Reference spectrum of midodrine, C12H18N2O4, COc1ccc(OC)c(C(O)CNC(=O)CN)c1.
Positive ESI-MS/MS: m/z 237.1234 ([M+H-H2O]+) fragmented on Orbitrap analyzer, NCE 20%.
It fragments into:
(180.1016) 999 C10H14NO2+
(192.1016) 132 C11H14NO2+
(237.1231) 125 C12H17N2O3+
(148.0753) 44 C9H10NO+
(151.0750) 29 C9H11O2+
(161.0832) 23 C10H11NO+
